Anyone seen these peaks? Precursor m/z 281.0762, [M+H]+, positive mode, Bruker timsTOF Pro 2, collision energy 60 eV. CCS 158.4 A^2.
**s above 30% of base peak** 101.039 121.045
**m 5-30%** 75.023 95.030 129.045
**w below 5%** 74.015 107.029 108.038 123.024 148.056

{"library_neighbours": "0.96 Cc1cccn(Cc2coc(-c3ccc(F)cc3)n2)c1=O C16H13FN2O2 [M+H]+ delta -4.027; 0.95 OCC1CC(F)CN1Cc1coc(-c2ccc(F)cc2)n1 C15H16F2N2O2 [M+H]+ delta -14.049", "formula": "C13H13FN2O2S", "name": "2-({[2-(4-fluorophenyl)-1,3-oxazol-4-yl]methyl}sulfanyl)propanamide", "smiles": "CC(SCc1coc(-c2ccc(F)cc2)n1)C(N)=O"}
